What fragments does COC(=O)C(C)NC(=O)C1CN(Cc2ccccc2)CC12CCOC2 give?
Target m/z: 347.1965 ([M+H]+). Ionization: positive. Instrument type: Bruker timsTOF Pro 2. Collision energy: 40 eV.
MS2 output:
> 30 %: 91.055 [C7H7+]. 5–30 %: 244.133 [C15H18NO2+]. ≤ 5 %: 134.097 [C9H12N+] 126.092 [C7H12NO+] 120.081 [C8H10N+] 125.060 [C7H9O2+] 152.071 [C8H10NO2+] 168.102 [C9H14NO2+].
Ion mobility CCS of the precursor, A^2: 186.8
